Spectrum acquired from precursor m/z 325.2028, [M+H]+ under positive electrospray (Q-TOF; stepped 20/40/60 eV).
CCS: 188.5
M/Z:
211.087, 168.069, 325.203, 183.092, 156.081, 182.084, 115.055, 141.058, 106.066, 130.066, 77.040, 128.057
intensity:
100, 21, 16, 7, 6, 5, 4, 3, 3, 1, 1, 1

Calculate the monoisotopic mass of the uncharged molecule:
324.1950
Candidate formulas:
C16H33FOS2 (-0.5 ppm), C19H24N4O (+1.6 ppm), C13H26F2N4O3 (-5.5 ppm), C13H29ClN4O3 (+8.3 ppm); 25 CHNOPSFCl formulas within 10 ppm
Suggest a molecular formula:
C19H24N4O
Resolved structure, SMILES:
c1(N(C)c2ccc(C(=O)NC3CCN(C)CC3)cn2)ccccc1
Can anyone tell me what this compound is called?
6-[methyl(phenyl)amino]-N-(1-methylpiperidin-4-yl)pyridine-3-carboxamide
